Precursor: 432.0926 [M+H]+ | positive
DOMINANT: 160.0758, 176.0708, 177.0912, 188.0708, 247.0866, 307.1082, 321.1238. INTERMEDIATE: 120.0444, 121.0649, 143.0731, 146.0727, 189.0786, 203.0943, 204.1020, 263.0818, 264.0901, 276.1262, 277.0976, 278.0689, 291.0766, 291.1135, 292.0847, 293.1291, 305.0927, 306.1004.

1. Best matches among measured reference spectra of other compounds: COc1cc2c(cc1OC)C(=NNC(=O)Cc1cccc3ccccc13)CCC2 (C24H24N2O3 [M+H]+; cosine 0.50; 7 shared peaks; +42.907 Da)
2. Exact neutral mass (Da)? 431.0845
3. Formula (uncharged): C20H22BrN3O3
4. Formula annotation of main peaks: 321.1238 C19H17N2O3+, 307.1082 C18H15N2O3+, 176.0708 C10H10NO2+
5. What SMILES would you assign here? c1cc(Br)ccc1C1=NN(C(=O)NC)C(C)Cc2cc(OC)c(OC)cc21
6. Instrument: Orbitrap ID-X
7. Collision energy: NCE 60%
